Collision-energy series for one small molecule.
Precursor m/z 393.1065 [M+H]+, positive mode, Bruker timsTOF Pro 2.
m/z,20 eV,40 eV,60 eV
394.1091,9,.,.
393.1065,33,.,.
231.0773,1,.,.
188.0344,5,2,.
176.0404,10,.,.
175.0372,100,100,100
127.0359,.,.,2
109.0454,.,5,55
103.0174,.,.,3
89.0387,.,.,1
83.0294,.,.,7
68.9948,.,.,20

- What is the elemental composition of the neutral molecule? C19H15F3N2O4
- Structure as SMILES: c1c(C(=O)N(C)Cc2ccc(OC(F)(F)F)cc2)ccc2c1C(=O)N(C)C2=O
